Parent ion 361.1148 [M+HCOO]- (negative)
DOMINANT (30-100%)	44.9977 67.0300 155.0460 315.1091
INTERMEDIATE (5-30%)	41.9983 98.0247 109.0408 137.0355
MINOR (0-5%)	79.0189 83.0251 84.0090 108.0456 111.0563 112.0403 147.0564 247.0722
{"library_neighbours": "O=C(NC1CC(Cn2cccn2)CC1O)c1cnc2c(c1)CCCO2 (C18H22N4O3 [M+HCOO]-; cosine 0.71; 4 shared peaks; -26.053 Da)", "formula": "C15H16N4O4", "fragments": "315.1091 C15H15N4O4-, 155.0460 C6H7N2O3-, 137.0355 C6H5N2O2-, 111.0563 C5H7N2O-, 109.0408 C5H5N2O-, 98.0247 C4H4NO2-, 67.0300 C3H3N2-, 41.9983 CNO-", "neutral_losses": "CH2O2 (formic acid from the adduct) to 315.1091", "smiles": "O=C(CN1C(=O)CCC1=O)NCC(c1ccco1)n1cccn1", "instrument": "Orbitrap ID-X, MSn scans merged into one pseudo-MS2", "collision_energy": "stepped or merged NCE 15/20/40/60"}
